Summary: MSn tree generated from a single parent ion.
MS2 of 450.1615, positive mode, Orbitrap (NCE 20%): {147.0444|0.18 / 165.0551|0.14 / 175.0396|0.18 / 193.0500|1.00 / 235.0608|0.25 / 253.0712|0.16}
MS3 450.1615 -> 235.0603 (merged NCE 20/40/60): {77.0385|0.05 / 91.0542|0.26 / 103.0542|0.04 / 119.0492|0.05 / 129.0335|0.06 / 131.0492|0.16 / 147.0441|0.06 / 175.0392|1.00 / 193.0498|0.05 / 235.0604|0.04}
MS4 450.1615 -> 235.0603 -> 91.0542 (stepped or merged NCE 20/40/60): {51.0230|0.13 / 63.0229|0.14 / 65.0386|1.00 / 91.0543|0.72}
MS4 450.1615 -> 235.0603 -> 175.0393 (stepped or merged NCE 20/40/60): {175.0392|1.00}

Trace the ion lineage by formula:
C18H28NO12+ -(C6H17NO7)-> C12H11O5+ -(C5H4O5)-> C7H7+
C18H28NO12+ -(C6H17NO7)-> C12H11O5+ -(C2H4O2)-> C10H7O3+
adduct	[M+NH4]+
formula	C18H24O12
np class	Terpenoids > Monoterpenoids > Iridoids monoterpenoids
smiles	CC(=O)OCC1=CC(O)C2C(C(=O)O)=COC(OC3OC(CO)C(O)C(O)C3O)C12
name	Asperulosidic acid
main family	Rubiaceae
